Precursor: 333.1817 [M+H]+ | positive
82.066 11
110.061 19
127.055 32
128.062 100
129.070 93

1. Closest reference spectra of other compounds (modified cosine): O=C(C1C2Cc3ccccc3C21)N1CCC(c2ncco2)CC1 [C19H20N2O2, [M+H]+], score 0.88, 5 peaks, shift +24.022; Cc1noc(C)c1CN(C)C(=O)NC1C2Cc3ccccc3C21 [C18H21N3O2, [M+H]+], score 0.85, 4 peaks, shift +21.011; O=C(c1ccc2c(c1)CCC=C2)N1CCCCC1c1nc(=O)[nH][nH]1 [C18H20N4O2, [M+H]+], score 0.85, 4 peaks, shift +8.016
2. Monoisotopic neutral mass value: 332.1736
3. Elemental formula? C18H24N2O4
4. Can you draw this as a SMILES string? COCCN1CC(C(=O)NCC2(O)Cc3ccccc3C2)CC1=O
5. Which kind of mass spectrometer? Bruker timsTOF Pro 2
6. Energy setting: 60 eV
7. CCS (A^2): 184.8
